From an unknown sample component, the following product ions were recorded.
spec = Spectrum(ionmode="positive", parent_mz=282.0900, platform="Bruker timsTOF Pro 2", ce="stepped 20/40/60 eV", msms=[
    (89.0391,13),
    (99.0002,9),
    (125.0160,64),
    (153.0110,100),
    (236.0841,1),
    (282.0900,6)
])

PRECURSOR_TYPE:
[M+H]+
Empirical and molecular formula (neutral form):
C14H16ClNO3
Structural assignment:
C(=O)(NC(CC1CC1)C(=O)O)c1cccc(Cl)c1C
Title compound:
2-[(3-chloro-2-methylphenyl)formamido]-3-cyclopropylpropanoic acid
